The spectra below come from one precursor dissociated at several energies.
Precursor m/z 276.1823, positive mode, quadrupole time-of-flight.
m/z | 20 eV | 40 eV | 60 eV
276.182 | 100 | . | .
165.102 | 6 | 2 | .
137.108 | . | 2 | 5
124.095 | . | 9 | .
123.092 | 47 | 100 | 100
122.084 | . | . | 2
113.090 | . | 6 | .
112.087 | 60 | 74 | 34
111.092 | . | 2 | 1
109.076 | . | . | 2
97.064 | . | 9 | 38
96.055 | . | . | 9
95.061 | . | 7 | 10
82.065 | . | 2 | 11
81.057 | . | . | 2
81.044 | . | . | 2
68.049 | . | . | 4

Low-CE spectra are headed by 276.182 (C14H22N5O+); high-CE spectra are headed by 123.092 (C7H11N2+).
{"adduct": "[M+H]+", "fragments": "123.092 C7H11N2+; 112.087 C5H10N3+; 95.061 C5H7N2+", "formula": "C14H21N5O", "smiles": "Cc1cc(NC(=O)CCc2c(C)nn(C)c2C)n(C)n1"}
